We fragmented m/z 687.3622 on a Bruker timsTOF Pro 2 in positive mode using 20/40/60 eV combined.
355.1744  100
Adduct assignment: [2M+Na]+
MONOISOTOPIC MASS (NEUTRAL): 332.1848
Formula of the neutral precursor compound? C17H24N4O3
Main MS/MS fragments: 355.1744 C17H24N4NaO3+
Inferred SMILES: o1c(C2CCC2)nnc1C1CCCCN1C(=O)C1CN(C(C)=O)C1
